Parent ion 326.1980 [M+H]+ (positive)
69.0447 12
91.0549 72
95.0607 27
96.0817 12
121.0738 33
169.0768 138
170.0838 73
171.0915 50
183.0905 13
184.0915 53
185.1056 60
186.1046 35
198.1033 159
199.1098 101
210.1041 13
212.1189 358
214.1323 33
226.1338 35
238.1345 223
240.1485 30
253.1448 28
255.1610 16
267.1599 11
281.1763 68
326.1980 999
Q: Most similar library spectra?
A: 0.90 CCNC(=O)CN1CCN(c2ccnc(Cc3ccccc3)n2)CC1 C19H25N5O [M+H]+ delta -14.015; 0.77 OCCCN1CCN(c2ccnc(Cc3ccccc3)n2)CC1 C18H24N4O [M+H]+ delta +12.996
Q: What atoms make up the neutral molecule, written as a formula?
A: C18H23N5O
Q: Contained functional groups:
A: amide; tertiary amine; benzene ring; piperazine; pyrimidine
Q: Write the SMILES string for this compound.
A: CC(C(N)=O)N1CCN(c2ccnc(Cc3ccccc3)n2)CC1
Q: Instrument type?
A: Bruker timsTOF Pro 2
Q: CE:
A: stepped 20/40/60 eV
Q: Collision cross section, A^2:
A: 185.6
